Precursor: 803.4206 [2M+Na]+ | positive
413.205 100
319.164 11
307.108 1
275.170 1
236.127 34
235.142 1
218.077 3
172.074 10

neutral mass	390.2155
formula	C21H30N2O5
fragments	413.205 C21H30N2NaO5+, 319.164 C15H24N2NaO4+, 172.074 C9H11NNaO+
smiles	CC(C)(C)C(=O)N1CCC(C(=O)NC(C)(COc2ccccc2)C(=O)O)CC1
instrument	Bruker timsTOF Pro 2
collision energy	60 eV
ccs	278.6
